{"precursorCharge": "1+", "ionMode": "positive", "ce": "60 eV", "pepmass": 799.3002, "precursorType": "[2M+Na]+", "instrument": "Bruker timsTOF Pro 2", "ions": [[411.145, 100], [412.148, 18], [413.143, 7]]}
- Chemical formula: C21H25ClN2O3
- Double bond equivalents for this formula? 10
